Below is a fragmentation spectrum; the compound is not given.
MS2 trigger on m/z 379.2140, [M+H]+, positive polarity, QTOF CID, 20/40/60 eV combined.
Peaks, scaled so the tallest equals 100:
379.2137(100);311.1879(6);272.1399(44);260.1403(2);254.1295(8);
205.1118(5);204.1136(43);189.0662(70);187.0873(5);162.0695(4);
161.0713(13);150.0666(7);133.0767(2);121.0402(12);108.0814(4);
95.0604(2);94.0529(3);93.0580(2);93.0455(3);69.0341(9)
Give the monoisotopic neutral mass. 378.2056
Composition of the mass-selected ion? C22H27N4O2+
Assign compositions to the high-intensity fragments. 272.1399 C15H18N3O2+, 204.1136 C11H14N3O+, 189.0662 C10H9N2O2+, 161.0713 C9H9N2O+, 121.0402 C6H5N2O+
Which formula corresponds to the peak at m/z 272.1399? C15H18N3O2+
Which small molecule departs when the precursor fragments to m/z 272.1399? C7H9N
Which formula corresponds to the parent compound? C22H26N4O2
Translate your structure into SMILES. Cc1cccc(NC2CCN(C(=O)c3ccnc(NC(=O)C4CC4)c3)CC2)c1
